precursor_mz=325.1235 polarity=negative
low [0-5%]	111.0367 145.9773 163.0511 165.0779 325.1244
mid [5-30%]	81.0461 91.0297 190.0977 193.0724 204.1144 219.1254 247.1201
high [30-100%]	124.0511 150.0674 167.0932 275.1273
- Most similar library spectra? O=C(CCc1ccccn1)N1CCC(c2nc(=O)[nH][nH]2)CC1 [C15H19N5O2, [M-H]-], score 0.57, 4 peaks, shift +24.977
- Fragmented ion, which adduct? [M-H]-
- What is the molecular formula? C13H16F2N6O2
- Write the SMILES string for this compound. Cc1cc(C(=O)N2CCCCC2c2nc(=O)[nH][nH]2)nn1C(F)F
- Which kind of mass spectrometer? Bruker timsTOF Pro 2
- Collision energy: 40 eV
- Collision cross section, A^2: 178.4
